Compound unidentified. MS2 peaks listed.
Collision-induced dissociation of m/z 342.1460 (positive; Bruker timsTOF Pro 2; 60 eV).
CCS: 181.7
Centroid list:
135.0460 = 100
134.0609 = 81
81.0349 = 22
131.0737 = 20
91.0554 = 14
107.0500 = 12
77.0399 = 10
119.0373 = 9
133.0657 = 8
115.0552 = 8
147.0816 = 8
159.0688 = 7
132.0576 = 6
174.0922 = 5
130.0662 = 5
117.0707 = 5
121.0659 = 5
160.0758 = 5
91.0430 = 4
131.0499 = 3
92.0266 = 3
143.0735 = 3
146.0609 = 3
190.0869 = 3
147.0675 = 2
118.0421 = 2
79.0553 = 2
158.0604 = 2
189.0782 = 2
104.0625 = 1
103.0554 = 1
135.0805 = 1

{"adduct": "[M+H]+", "neutral_mass": "341.1376", "diagnostic_ions": "77.0399 = phenyl", "formula": "C18H19N3O4", "rdbe": "11", "groups": "methoxy; urea; benzene ring; furan", "smiles": "COc1ccc(-c2nc(CCNC(=O)NCc3ccco3)co2)cc1"}
